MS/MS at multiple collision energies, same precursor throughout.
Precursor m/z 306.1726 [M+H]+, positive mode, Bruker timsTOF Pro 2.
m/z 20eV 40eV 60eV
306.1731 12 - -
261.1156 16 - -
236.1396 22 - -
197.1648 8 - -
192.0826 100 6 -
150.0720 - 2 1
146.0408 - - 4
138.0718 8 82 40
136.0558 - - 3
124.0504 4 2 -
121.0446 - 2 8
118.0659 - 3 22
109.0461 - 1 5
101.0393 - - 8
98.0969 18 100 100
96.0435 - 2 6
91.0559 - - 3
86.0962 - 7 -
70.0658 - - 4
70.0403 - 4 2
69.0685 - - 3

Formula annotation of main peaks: 261.1156 C13H14FN4O+, 192.0826 C11H11FNO+, 138.0718 C8H9FN+
Neutral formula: C15H20FN5O
Structure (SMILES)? c1ccc(C(CNC(=O)CCn2cncn2)N(C)C)cc1F
What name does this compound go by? N-[2-(dimethylamino)-2-(3-fluorophenyl)ethyl]-3-(1H-1,2,4-triazol-1-yl)propanamide
